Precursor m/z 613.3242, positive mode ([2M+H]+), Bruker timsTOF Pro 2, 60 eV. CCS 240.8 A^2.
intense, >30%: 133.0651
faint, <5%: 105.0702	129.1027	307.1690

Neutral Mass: 306.1580
Formula: C16H22N2O4
Precursor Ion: C32H45N4O8+
Smiles: Cc1ccc(C(=O)N2CC(O)C(N(C)CC(=O)O)C2)cc1C
